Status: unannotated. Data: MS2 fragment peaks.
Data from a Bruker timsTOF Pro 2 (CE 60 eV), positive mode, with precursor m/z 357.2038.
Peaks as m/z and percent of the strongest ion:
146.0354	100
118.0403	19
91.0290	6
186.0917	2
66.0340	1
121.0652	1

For [M+H]+ the neutral molecule weighs 357.2038 - 1.0073 = 356.1965.
Of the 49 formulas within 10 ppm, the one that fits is C18H24N6O2 (+1.3 ppm, RDBE 10).
Reading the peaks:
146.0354 C7H4N3O+, loss of C11H21N3O
118.0403 C6H4N3+, loss of C12H21N3O2
91.0290 C5H3N2+, loss of C13H22N4O2
These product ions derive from O=C(NC1CCCCC1)N1CCN(C(=O)c2cnn3cccnc23)CC1, molecular formula C18H24N6O2.
Isomers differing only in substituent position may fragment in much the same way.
